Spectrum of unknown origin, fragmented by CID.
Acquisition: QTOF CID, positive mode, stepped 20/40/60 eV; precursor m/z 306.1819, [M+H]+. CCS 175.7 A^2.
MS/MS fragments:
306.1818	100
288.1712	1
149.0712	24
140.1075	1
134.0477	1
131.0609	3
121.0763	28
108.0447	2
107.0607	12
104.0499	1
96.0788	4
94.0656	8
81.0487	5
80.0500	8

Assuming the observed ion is [M+H]+, M is 306.1819 - 1.0073 = 305.1746 Da.
formula_candidates=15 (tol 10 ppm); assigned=C16H23N3O3; error=+2.2 ppm; rdbe=7
Product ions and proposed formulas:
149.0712 C8H9N2O+, loss of C8H15NO2
121.0763 C7H9N2+, loss of C9H15NO3
107.0607 C6H7N2+, loss of C10H17NO3
94.0656 C6H8N+, loss of C10H16N2O3
80.0500 C5H6N+, loss of C11H18N2O3
Identified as Cn1cncc1C1CC1C(=O)N1CCCC(CCC(=O)O)C1 (molecular formula C16H23N3O3).
